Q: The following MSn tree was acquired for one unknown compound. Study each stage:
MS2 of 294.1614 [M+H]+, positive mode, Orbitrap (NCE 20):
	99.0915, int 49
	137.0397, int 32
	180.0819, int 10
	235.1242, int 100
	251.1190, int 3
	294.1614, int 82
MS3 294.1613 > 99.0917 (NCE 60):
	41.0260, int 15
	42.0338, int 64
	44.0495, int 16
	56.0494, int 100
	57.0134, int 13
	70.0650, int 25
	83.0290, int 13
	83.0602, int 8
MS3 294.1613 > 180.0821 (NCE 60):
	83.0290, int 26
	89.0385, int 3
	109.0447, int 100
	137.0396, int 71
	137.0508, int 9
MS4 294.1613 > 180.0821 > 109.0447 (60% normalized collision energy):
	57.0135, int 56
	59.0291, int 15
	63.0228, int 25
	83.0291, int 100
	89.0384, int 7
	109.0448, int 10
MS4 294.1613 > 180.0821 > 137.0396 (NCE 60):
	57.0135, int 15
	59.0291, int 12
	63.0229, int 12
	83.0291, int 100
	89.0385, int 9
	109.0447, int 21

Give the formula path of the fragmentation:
C15H21FN3O2+ -(C10H10FNO2)-> C5H11N2+
C15H21FN3O2+ -(C5H10N2O)-> C10H11FNO+ -(C3H5NO)-> C7H6F+
C15H21FN3O2+ -(C5H10N2O)-> C10H11FNO+ -(C2H5N)-> C8H6FO+
1. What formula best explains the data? C15H20FN3O2
2. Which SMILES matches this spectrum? CNC(=O)CN1CCN(C(=O)c2cc(C)ccc2F)CC1
